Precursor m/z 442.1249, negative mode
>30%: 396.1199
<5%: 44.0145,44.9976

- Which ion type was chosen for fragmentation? [M+HCOO]-
- Composition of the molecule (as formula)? C18H21F2N3O3S
- Give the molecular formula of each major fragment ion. 396.1199 C18H20F2N3O3S-; 44.0145 CH2NO-
- What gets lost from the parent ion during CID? CH2O2 (formic acid from the adduct) to 396.1199
- Substructures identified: lactam; sulfonamide; benzene ring; aryl fluoride
- SMILES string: CC(C)CN1CCn2cc(S(=O)(=O)NCc3ccc(F)cc3F)cc2C1=O
- Which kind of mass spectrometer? Orbitrap ID-X
- Which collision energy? NCE 20
